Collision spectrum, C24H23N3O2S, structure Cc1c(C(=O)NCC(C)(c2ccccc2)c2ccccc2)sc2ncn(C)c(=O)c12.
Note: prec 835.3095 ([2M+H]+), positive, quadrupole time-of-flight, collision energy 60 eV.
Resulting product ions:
91.0553(10.4)
117.0713(5.9)
181.0436(2.0)
195.1178(33.2)
207.0232(100.0)
224.0497(19.4)
